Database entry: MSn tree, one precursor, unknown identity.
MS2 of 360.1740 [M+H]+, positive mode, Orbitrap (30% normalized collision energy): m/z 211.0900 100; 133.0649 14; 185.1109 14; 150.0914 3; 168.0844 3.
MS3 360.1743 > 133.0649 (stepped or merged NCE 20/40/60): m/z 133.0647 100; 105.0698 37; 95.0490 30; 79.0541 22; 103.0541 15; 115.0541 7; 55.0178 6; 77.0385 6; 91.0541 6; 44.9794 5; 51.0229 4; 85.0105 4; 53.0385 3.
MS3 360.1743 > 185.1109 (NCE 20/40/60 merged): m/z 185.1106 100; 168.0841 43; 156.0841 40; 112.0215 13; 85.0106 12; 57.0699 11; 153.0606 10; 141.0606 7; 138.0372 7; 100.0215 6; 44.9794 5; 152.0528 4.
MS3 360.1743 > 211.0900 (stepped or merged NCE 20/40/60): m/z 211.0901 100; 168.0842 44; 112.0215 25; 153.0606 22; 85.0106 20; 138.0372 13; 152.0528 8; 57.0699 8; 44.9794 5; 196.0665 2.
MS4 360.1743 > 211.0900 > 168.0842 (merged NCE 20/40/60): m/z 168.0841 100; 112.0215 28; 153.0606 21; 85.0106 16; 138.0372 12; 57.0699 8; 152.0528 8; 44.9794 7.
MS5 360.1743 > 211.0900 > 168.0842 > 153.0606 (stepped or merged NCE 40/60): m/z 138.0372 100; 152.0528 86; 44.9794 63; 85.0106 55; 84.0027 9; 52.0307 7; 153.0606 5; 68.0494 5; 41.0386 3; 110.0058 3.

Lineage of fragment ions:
C19H26N3O2S+ -(C10H17N3OS)-> C9H9O+
C19H26N3O2S+ -(C10H9NO2)-> C9H17N2S+
C19H26N3O2S+ -(C9H11NO)-> C10H15N2OS+ -(CHNO)-> C9H14NS+ -(CH3)-> C8H11NS+
Formula	C19H25N3O2S
Smiles	CC(C)(C)c1nc(CCNC(=O)NC2c3ccccc3CC2O)cs1
